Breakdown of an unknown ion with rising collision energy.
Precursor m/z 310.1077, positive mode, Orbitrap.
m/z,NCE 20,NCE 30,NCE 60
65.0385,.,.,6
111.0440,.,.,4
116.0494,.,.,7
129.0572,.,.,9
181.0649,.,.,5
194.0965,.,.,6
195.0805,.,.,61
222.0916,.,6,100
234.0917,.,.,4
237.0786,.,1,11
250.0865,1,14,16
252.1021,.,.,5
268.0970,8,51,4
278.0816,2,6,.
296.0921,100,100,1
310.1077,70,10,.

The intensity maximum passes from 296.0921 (C17H14NO4+) at low energy to 222.0916 (C15H12NO+) at high energy.
1. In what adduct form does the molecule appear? [M+H]+
2. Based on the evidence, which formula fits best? C18H15NO4
3. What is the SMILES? COC(=O)c1nc(C)c2cc(Oc3ccccc3)ccc2c1O
